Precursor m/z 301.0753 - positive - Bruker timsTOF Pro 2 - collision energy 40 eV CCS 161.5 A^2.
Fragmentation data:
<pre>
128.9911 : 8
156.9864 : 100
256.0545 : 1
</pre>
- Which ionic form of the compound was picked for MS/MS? [M+H]+
- Neutral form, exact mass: 300.0677
- Which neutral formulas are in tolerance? C13H14ClFN2O3 (+1.1 ppm), C10H15ClF2N2O4 (-2.7 ppm), C11H19ClFO4P (-4.4 ppm), C11H11ClF2N6 (-7.2 ppm), C21H13Cl (-8.5 ppm); 51 CHNOPSFCl formulas within 10 ppm
- Suggest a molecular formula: C13H14ClFN2O3
- Functional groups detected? amide; alcohol; benzene ring; piperidine; aryl fluoride; aryl chloride
- Suggested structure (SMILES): NC(=O)C1(O)CCCN(C(=O)c2ccc(Cl)cc2F)C1
